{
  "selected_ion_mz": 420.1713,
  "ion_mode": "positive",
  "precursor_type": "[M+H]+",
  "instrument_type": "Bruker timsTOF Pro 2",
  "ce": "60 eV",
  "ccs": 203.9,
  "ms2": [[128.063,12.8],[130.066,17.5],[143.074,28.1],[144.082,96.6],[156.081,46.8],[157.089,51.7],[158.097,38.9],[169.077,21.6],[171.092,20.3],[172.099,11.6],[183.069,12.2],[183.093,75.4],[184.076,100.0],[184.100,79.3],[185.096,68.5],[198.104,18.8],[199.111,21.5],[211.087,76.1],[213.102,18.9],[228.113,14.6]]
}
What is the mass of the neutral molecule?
419.1627
Which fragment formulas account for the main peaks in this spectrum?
228.113 C13H14N3O+; 211.087 C13H11N2O+; 198.104 C12H12N3+; 183.093 C12H11N2+; 169.077 C11H9N2+; 130.066 C9H8N+
Which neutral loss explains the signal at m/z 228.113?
C6H12N2O3S
Identify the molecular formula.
C19H25N5O4S
DBE:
10
Substructures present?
amide; sulfonamide; benzene ring
Inferred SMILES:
Cc1c(C(=O)NCC2CCCO2)nnn1-c1cccc2c1CCN(S(C)(=O)=O)C2
